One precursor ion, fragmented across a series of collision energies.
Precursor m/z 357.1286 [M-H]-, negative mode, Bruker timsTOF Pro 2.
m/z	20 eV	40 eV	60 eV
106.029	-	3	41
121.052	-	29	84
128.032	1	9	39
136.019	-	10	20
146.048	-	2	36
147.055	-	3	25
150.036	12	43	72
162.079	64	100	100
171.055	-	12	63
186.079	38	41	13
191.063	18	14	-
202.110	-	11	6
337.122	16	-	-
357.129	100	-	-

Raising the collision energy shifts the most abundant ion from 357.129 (C17H15F2N6O-) to 162.079 (C7H8N5-).
Which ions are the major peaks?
337.122 C17H14FN6O-; 202.110 C10H12N5-; 191.063 C10H8FN2O-; 186.079 C9H8N5-; 171.055 C10H7N2O-; 162.079 C7H8N5-; 150.036 C8H5FNO-; 128.032 C6H4F2N-
Molecular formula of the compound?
C17H16F2N6O
Top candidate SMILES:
Cc1nc(NC2CC(=O)N(c3c(F)cccc3F)C2)c2cnn(C)c2n1
Identify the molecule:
1-(2,6-difluorophenyl)-4-({1,6-dimethyl-1H-pyrazolo[3,4-d]pyrimidin-4-yl}amino)pyrrolidin-2-one
